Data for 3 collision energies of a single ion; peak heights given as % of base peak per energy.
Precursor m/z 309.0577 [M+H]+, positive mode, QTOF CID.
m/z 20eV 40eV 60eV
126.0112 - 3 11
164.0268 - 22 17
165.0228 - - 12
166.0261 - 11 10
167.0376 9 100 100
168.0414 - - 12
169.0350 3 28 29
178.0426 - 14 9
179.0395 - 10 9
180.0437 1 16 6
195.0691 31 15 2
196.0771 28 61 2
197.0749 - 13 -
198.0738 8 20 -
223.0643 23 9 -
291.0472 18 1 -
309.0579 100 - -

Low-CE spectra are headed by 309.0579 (C13H14ClN4OS+); high-CE spectra are headed by 167.0376 (C8H8ClN2+).
- What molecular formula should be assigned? C13H13ClN4OS
- Suggested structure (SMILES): CN1CCCN(C(=O)c2cnsn2)c2cc(Cl)ccc21
